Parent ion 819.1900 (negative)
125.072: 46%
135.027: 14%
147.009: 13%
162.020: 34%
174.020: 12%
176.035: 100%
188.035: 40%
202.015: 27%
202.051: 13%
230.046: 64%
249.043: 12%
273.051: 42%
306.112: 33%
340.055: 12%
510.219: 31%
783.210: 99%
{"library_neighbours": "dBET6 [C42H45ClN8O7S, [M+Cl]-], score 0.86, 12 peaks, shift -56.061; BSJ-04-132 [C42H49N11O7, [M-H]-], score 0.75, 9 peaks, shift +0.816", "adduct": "[M+Cl]-", "formula": "C38H37ClN8O7S", "smiles": "Cc1sc2c(c1C)C(c1ccc(Cl)cc1)=NC(CC(=O)NCCCCNC(=O)COc1cccc3c1C(=O)N(C1CCC(=O)NC1=O)C3=O)c1nnc(C)n1-2", "name": "dBET1", "instrument": "Orbitrap ID-X", "collision_energy": "merged NCE 15/20/60"}
